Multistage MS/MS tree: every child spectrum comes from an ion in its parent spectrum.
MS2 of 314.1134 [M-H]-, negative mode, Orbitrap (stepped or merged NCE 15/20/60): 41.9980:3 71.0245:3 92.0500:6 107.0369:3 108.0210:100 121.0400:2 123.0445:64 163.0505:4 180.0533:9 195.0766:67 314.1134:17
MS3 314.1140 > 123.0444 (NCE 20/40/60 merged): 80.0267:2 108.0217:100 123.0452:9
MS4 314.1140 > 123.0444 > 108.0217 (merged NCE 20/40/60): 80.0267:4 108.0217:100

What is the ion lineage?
C16H16N3O4- -(C9H9N3O2)-> C7H7O2- -(CH3)-> C6H4O2-
Which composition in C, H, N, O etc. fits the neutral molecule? C16H17N3O4. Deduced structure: O(C)c1ccccc1OCC(=O)NNC(=O)Nc1ccccc1.
